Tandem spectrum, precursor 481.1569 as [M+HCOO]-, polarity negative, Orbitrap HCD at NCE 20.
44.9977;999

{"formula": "C18H19F3N8O2", "smiles": "Cn1c(N2CC3CN(c4ccc5nnc(C(F)(F)F)n5n4)CC3C2)cc(=O)n(C)c1=O"}
